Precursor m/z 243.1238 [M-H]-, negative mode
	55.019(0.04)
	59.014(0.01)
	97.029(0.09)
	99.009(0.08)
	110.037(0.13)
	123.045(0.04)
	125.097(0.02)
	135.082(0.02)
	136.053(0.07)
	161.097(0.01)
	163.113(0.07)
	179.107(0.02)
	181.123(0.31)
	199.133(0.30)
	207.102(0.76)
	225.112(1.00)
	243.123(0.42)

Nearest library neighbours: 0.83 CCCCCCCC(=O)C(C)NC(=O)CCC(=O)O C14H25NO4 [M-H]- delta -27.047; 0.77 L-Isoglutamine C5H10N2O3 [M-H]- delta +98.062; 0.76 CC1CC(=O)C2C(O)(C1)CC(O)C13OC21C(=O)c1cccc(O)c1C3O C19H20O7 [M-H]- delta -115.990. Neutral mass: 244.1311. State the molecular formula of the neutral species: C12H20O5. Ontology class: Medium-chain keto acids and derivatives. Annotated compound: 4-Oxododecanedioic acid. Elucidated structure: O=C(O)CCCCCCCC(=O)CCC(=O)O. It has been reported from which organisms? Fusarium fujikuroi. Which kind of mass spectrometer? Orbitrap ID-X, MSn scans merged into one pseudo-MS2. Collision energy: merged NCE 20/30/40/60.
